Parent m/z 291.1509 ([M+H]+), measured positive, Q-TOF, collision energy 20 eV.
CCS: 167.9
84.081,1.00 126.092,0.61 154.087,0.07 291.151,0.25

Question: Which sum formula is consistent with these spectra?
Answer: C16H19FN2O2
Question: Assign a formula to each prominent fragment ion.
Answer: 154.087 C8H12NO2+, 126.092 C7H12NO+, 84.081 C5H10N+
Question: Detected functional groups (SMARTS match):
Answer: amide, benzene ring, pyrrolidine, aryl fluoride
Question: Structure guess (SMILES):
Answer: CC(=O)N1CCC(C)(C(=O)N2CCc3c(F)cccc32)C1
Question: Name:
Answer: 1-[3-(4-fluoro-2,3-dihydro-1H-indole-1-carbonyl)-3-methylpyrrolidin-1-yl]ethan-1-one
